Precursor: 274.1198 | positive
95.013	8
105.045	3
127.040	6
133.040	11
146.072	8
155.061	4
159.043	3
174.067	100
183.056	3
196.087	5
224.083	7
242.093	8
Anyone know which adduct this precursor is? [M+H]+. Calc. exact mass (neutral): 273.1113. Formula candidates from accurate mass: C11H16FN3O4 (+0.1 ppm), C14H15N3O3 (+4.3 ppm), C6H20ClN7OS (-4.9 ppm), C9H21FNO5P (-5.9 ppm), C11H16F5NO (-9.8 ppm); 25 CHNOPSFCl formulas within 10 ppm. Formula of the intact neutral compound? C14H15N3O3. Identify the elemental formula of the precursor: C14H16N3O3+. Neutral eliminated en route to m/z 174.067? C5H8O2. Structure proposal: COC(=O)C1(C(=O)Nc2ccc3c(C)n[nH]c3c2)CC1. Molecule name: methyl 1-[(3-methyl-1H-indazol-6-yl)carbamoyl]cyclopropane-1-carboxylate. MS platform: Bruker timsTOF Pro 2. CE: 40 eV. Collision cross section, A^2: 167.8.
